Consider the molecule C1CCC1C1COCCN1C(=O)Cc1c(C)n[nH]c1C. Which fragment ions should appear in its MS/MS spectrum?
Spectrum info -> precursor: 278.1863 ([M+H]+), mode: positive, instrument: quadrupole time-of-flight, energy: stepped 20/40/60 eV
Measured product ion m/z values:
68.050	6
79.054	2
81.070	2
109.076	100
137.071	10
142.123	11
180.113	4
250.155	3
278.187	100
CCS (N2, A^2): 172.9
